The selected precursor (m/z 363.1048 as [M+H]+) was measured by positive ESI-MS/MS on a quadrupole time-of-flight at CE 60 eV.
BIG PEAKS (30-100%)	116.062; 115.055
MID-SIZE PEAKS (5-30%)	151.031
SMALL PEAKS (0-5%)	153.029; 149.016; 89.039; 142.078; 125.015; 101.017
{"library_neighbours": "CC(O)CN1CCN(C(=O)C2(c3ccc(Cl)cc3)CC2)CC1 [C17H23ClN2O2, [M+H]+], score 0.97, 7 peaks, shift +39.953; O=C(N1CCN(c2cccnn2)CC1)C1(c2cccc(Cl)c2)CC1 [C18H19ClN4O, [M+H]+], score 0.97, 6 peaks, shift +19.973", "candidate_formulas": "C9H21Cl2FN8S (+1.2 ppm), C17H19ClN4OS (+2.0 ppm), C13H27ClO5S2 (-3.6 ppm), C12H11FN10O3 (-6.7 ppm), C10H18N8O3S2 (+8.8 ppm); 124 CHNOPSFCl formulas within 10 ppm", "formula": "C17H19ClN4OS", "fragments": "151.031 C9H8Cl+; 116.062 C9H8+; 115.055 C9H7+", "smiles": "Cc1nsc(N2CCN(C(=O)C3(c4ccc(Cl)cc4)CC3)CC2)n1", "name": "1-[1-(4-chlorophenyl)cyclopropanecarbonyl]-4-(3-methyl-1,2,4-thiadiazol-5-yl)piperazine"}
